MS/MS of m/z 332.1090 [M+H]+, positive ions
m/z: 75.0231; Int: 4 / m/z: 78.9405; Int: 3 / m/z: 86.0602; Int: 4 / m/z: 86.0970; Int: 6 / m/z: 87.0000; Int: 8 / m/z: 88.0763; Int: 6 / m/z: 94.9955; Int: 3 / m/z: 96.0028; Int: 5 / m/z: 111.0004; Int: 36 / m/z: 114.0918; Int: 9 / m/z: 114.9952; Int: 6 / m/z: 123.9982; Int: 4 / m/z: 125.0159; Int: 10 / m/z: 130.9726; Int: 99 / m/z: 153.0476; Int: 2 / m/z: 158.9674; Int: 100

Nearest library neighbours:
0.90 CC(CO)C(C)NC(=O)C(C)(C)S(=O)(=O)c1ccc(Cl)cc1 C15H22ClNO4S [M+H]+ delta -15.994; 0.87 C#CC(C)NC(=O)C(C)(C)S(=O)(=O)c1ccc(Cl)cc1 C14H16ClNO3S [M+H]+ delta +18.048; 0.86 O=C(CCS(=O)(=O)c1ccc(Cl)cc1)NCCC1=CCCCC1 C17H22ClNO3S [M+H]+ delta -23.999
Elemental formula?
C15H22ClNO3S
Ion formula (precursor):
C15H23ClNO3S+
Mass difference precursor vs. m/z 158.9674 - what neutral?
C9H19NO2
Identify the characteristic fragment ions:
125.0159 = chlorobenzyl
Determine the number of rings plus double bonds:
5
SMILES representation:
CC(C)C(C)NC(=O)C(C)(C)S(=O)(=O)c1ccc(Cl)cc1
Molecule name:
2-(4-chlorobenzenesulfonyl)-2-methyl-N-(3-methylbutan-2-yl)propanamide
MS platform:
Bruker timsTOF Pro 2
CE:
60 eV
CCS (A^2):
172.9
